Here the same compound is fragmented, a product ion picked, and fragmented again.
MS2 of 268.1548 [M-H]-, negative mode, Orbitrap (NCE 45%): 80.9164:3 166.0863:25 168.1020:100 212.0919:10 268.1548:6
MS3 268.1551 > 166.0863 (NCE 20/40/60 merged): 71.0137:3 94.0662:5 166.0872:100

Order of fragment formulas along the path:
C14H22NO4- -(C5H10O2)-> C9H12NO2-
{"formula": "C14H23NO4", "smiles": "CC(C)(C)OC(=O)N1CCC2(CC1)CC(C(=O)O)C2"}
